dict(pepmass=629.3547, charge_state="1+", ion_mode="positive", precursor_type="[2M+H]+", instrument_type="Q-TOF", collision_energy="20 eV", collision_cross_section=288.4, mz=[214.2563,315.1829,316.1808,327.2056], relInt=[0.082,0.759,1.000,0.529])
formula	C17H22N4O2
